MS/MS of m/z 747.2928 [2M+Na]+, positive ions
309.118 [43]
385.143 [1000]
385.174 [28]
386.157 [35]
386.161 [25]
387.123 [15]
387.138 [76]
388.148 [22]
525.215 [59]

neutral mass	362.1525
formula	C16H22N6O2S
instrument	Bruker timsTOF Pro 2
collision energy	40 eV
ccs	274.0
